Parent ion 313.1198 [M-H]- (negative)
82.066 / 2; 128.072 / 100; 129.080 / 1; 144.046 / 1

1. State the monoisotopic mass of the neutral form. 314.1267
2. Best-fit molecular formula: C17H18N2O4
3. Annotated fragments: 128.072 C6H10NO2-
4. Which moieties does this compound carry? carboxylic acid; amide; benzene ring; piperidine
5. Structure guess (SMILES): O=C(O)C1CCCCN1C(=O)Cc1coc(-c2ccccc2)n1
6. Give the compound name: 1-[2-(2-phenyl-1,3-oxazol-4-yl)acetyl]piperidine-2-carboxylic acid
7. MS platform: Bruker timsTOF Pro 2
8. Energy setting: 60 eV
9. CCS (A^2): 181.8
